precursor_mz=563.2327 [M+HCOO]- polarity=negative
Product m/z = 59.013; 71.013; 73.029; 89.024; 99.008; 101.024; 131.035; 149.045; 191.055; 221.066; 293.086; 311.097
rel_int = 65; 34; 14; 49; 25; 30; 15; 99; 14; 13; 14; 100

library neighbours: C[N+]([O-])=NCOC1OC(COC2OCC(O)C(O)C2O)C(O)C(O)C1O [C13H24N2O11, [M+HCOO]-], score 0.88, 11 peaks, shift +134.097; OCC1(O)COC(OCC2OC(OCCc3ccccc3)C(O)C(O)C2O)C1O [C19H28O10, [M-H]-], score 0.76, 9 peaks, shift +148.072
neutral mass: 518.2363
formula: C24H38O12
precursor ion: C25H39O14-
fragments: 311.097 C11H19O10-; 149.045 C5H9O5-; 59.013 C2H3O2-
smiles: C(=C=C1C(C)(C)CC(O)CC1(C)OC1OC(COC2OCC(O)(CO)C2O)C(O)C(O)C1O)C(C)=O
instrument: Orbitrap ID-X
collision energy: stepped or merged NCE 15/20/60
